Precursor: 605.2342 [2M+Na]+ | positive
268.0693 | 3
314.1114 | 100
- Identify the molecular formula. C14H17N3O4
- Peak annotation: 314.1114 C14H17N3NaO4+
- What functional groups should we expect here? ester, amide, furan, pyrazole
- Elucidated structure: CCOC(=O)c1cc(NC(=O)c2oc(CC)cc2C)[nH]n1
- Which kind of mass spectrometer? Bruker timsTOF Pro 2
- Energy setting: 20/40/60 eV combined
- Collision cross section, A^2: 266.8
